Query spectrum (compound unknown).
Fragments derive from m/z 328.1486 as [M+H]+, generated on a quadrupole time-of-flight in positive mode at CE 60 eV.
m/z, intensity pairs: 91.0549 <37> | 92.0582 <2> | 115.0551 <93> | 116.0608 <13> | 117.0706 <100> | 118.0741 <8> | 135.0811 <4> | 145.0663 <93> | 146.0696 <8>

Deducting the [M+H]+ adduct from the precursor gives 328.1486 - 1.0073 = 327.1413 Da.
Considering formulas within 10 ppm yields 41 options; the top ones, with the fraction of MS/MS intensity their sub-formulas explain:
C18H21N3OS +2.4 ppm, 97%
C10H17N9O4 +3.0 ppm, 100%
C14H21N3O6 -5.2 ppm, 100%
Tied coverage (C18H21N3OS / C10H17N9O4). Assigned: C18H21N3OS | +2.4 ppm | RDBE 10
MS2 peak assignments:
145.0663 C10H9O+, loss of C8H13N3S
117.0706 C9H9+, loss of C9H13N3OS
115.0551 C9H7+, loss of C9H15N3OS
91.0549 C7H7+, loss of C11H15N3OS; benzyl/tropylium
The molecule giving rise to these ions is O=C(Nc1nc(C2CCNCC2)cs1)c1ccc2c(c1)CCC2 (C18H21N3OS).
